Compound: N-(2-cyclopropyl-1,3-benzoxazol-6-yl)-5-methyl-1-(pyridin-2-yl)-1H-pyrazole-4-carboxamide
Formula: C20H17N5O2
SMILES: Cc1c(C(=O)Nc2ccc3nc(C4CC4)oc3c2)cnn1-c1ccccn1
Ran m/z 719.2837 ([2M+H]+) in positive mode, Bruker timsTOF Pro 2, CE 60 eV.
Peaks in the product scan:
strong [over 30%] at m/z 186.0671 [C10H8N3O+] 360.1457 [C20H18N5O2+].
medium [5 to 30%] at m/z 160.0887 [C9H10N3+].
weak [up to 5%] at m/z 201.0665 [C11H9N2O2+] 202.0708.
CCS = 288.6
